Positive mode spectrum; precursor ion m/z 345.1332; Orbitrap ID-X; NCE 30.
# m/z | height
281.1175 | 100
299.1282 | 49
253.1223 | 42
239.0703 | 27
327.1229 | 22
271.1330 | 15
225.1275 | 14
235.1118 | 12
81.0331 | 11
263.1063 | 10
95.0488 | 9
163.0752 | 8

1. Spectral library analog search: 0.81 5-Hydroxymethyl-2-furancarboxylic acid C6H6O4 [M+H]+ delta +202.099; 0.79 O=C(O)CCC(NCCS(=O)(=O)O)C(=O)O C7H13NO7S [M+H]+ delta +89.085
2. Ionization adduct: [M+H]+
3. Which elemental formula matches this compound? C19H20O6
4. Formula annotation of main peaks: 299.1282 C18H19O4+, 281.1175 C18H17O3+, 253.1223 C17H17O2+
5. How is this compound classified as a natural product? Terpenoids / Diterpenoids / Colensane and Clerodane diterpenoids
6. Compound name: Teucrin A
7. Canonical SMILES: CC1C(O)C2OC(=O)C3=C2C(CCC3)C12CC(c1ccoc1)OC2=O
8. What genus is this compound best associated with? Teucrium
